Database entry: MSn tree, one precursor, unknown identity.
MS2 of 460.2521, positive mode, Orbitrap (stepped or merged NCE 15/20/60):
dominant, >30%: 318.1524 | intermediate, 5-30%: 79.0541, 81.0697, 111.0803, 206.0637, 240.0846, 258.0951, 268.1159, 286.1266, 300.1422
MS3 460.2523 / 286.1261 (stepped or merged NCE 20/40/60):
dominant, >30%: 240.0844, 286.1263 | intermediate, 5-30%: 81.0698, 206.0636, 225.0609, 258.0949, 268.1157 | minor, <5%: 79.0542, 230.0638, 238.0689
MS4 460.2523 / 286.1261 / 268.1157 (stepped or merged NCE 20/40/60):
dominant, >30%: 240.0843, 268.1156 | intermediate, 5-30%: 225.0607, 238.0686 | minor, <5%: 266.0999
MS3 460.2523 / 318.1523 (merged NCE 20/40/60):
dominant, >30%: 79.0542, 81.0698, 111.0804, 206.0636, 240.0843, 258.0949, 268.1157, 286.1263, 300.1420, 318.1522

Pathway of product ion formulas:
C26H38NO4S+, minus C9H18O3 gives C17H20NOS+, minus H2O gives C17H18NS+
C26H38NO4S+, minus C8H14O2 gives C18H24NO2S+
adduct: [M+H]+
formula: C26H37NO4S
smiles: COC1CCC(N(C(=O)C2CCC(C)CC2)c2cc(C3=CCCCC3)sc2C(=O)O)CC1
